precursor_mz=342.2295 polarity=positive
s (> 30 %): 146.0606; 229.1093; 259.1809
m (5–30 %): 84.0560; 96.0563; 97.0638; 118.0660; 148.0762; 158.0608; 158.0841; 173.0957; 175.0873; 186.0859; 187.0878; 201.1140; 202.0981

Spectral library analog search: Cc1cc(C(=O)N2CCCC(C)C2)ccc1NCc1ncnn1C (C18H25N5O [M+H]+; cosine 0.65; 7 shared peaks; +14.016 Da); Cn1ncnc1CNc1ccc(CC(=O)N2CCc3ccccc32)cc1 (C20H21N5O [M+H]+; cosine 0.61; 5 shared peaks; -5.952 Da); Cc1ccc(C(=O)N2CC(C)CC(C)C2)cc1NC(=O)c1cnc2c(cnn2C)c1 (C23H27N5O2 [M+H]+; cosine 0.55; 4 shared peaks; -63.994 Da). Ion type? [M+H]+. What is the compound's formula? C19H27N5O. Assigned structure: Cc1ccc(C(=O)N2CC(C)CC(C)C2)cc1NCc1ncnn1C. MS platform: Bruker timsTOF Pro 2. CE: 40 eV. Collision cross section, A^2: 184.3.
